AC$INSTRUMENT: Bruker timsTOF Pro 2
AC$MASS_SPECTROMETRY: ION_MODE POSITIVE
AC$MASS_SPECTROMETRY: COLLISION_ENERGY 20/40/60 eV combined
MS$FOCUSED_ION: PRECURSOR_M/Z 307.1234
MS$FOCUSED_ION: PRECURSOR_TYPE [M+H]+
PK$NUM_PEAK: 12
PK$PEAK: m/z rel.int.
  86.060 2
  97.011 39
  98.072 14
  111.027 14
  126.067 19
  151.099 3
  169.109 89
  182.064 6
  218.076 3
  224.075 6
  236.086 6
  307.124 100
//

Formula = C14H18N4O2S
Smiles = Cc1n[nH]c(C2CN(C(=O)CCc3ccsc3)CCO2)n1
